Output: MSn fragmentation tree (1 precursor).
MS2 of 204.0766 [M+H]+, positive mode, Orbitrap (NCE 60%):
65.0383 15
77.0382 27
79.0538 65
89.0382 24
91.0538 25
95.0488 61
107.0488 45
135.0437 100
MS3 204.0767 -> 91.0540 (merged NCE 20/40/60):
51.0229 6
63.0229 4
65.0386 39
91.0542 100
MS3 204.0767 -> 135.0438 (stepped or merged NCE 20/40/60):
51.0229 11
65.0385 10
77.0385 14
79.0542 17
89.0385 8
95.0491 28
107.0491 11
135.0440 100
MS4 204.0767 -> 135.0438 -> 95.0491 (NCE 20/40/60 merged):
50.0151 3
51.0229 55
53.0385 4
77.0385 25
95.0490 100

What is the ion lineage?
C10H10N3O2+ -(C3H3N3O2)-> C7H7+
C10H10N3O2+ -(C2H3N3)-> C8H7O2+ -(C2O)-> C6H7O+
1. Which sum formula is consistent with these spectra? C10H9N3O2
2. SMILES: O=C(O)c1cccc(Cn2cncn2)c1
